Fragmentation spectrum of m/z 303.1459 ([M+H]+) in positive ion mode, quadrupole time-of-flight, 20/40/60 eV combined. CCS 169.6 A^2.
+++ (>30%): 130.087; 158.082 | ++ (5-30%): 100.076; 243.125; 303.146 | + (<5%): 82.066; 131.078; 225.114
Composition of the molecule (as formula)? C15H18N4O3. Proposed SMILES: COC(=O)C1CC(O)CN1Cc1ncnn1-c1ccccc1.
